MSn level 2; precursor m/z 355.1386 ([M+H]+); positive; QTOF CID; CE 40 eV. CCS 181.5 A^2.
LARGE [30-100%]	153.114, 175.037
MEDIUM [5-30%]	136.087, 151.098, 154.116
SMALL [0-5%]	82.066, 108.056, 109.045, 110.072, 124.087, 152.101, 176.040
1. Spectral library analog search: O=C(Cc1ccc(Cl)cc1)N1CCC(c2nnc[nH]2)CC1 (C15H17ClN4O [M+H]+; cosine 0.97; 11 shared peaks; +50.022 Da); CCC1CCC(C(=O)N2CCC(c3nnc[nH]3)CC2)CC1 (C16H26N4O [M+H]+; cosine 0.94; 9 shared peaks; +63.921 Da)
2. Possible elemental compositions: C17H21F2N2O2P (+1.3 ppm), C16H17F3N4O2 (+2.7 ppm), C15H19FN4O5 (-7.4 ppm), C14H26O8S (-9.9 ppm); 82 CHNOPSFCl formulas within 10 ppm
3. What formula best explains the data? C16H17F3N4O2
4. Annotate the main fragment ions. 175.037 C8H6F3O+; 151.098 C7H11N4+; 136.087 C7H10N3+
5. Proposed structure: O=C(Cc1ccc(OC(F)(F)F)cc1)N1CCC(c2nnc[nH]2)CC1
